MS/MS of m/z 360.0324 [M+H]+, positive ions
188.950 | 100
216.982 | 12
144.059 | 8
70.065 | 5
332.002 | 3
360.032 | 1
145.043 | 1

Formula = C14H15Cl2N3O2S
Fragments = 332.002 C12H12Cl2N3O2S+, 216.982 C9H7Cl2O2+, 188.950 C7H3Cl2O2+, 144.059 C5H10N3S+
Groups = amide; benzene ring; aryl chloride
Smiles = c1(Cl)cc(C(=O)Nc2nnc(C(C)C)s2)cc(Cl)c1OCC
Instrument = Orbitrap ID-X
Collision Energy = NCE 45%
